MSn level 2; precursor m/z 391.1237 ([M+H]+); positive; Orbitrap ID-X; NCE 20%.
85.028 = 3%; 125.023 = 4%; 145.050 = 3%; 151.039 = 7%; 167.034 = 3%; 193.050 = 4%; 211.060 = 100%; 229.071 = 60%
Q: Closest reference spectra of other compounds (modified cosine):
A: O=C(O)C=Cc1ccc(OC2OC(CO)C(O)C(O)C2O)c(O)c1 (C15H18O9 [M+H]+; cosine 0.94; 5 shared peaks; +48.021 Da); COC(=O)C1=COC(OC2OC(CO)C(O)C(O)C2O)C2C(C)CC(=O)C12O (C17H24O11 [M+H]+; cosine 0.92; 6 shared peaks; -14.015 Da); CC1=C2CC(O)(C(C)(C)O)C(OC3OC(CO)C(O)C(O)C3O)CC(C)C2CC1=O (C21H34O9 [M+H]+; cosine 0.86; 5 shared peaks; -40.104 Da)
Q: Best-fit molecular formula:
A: C16H22O11
Q: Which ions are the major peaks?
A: 229.071 C10H13O6+; 211.060 C10H11O5+; 151.039 C8H7O3+
Q: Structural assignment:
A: CC1OC(=O)CC2C(C(=O)O)=COC(OC3OC(CO)C(O)C(O)C3O)C12
Q: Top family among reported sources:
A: Oleaceae
